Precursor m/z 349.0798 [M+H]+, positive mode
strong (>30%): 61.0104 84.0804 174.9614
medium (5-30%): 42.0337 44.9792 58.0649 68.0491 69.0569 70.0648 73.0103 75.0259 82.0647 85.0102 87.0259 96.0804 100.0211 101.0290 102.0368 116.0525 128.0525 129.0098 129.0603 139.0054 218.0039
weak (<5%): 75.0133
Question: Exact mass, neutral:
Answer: 348.0733
Question: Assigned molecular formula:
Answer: C14H21ClN2O2S2
Question: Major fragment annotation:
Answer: 174.9614 C6H4ClO2S+; 84.0804 C5H10N+; 61.0104 C2H5S+
Question: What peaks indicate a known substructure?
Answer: 58.0649 = dimethyliminium
Question: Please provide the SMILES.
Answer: CN(C)CC1CSCCCN1S(=O)(=O)c1cccc(Cl)c1
Question: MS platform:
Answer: Orbitrap ID-X
Question: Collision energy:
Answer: NCE 60
